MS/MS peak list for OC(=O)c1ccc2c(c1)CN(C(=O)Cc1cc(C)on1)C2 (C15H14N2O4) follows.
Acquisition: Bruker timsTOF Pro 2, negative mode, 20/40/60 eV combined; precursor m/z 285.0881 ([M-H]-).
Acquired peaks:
**Abundant (over 30%)** 82.0304 [C4H4NO-] / 116.0506 [C8H6N-] / 183.0565 / 285.0886 [C15H13N2O4-]
**Less abundant (5 to 30%)** 94.0302 [C5H4NO-] / 122.0239 [C6H4NO2-] / 140.0501 [C10H6N-] / 182.0613 / 184.0657 / 197.0721 [C12H9N2O-] / 199.0876 [C12H11N2O-] / 241.0982 [C14H13N2O2-]
